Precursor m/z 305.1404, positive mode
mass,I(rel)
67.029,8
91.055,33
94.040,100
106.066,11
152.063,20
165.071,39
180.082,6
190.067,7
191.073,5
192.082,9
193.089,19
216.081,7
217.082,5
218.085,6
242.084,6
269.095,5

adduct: [M+H]+
neutral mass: 304.1324
formula: C18H16N4O
smiles: Nc1nccnc1C(=O)Nc1ccccc1Cc1ccccc1
instrument: Bruker timsTOF Pro 2
collision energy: 60 eV
ccs: 172.3
